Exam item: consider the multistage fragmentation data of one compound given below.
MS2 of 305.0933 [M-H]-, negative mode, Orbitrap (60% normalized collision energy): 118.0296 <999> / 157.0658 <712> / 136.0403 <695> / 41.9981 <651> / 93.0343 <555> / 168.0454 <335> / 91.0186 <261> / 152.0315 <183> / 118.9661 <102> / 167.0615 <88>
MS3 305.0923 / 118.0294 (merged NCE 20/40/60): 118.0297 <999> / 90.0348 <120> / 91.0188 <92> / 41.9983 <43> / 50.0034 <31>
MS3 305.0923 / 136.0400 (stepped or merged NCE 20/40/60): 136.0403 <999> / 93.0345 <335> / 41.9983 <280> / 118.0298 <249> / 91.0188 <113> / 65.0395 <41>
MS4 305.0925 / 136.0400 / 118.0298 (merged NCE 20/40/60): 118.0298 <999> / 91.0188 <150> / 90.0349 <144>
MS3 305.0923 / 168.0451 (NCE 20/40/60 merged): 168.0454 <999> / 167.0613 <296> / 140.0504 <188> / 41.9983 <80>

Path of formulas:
C18H13N2O3-, minus C11H9NO2 gives C7H4NO-
C18H13N2O3-, minus C11H7NO gives C7H6NO2-, minus H2O gives C7H4NO-
C18H13N2O3-, minus C7H7NO2 gives C11H6NO-
FORMULA: C18H14N2O3
CLASS: Benzenoids > Naphthalenes > Naphthols and derivatives
NAME: HNASH
SMILES: O=C(NN=Cc1c(O)ccc2ccccc12)c1ccccc1O
